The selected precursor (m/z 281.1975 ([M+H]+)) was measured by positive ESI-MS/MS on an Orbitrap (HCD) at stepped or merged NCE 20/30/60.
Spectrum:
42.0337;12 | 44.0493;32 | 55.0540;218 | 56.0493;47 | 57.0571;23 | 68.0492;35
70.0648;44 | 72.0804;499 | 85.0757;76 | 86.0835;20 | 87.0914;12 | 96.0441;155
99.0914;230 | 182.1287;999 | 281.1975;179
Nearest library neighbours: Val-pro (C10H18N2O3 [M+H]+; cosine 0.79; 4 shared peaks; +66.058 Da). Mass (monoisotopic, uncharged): 280.1899. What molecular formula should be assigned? C14H24N4O2. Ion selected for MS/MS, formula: C14H25N4O2+. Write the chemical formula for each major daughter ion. 182.1287 C9H16N3O+, 99.0914 C5H11N2+, 96.0441 C5H6NO+, 72.0804 C4H10N+, 55.0540 C4H7+. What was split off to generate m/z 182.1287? C5H9NO. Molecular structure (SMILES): Cc1cc(CN2CCN(C(=O)C(N)C(C)C)CC2)on1.
